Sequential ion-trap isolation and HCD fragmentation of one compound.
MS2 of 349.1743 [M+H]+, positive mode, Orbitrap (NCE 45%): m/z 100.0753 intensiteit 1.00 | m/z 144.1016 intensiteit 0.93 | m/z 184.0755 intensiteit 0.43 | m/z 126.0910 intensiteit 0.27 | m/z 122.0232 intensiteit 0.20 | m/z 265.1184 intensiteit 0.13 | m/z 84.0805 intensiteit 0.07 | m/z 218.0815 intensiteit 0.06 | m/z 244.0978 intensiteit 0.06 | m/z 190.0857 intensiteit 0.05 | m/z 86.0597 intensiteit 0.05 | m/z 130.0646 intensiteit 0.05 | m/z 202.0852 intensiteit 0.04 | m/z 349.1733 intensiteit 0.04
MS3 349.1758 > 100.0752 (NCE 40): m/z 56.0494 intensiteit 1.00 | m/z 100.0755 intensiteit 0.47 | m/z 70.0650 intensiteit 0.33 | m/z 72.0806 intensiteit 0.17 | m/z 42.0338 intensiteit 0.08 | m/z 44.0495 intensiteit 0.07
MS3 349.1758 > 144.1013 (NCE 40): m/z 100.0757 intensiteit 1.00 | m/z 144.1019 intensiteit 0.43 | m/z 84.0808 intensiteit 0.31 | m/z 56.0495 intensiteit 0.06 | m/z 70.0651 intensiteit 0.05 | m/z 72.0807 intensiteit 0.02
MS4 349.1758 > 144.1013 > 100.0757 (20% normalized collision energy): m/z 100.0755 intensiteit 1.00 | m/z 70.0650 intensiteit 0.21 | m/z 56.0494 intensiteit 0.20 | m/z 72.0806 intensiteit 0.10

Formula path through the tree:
C18H25N2O5+ -(C13H15NO4)-> C5H10NO+
C18H25N2O5+ -(C11H11NO3)-> C7H14NO2+ -(C2H4O)-> C5H10NO+
Top-ranked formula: C18H24N2O5. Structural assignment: COC(=O)Cc1c[nH]c2ccc(OCC(O)CN3CCOCC3)cc12. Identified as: methyl {5-[2-hydroxy-3-(4-morpholinyl)propoxy]-1H-indol-3-yl}acetate.
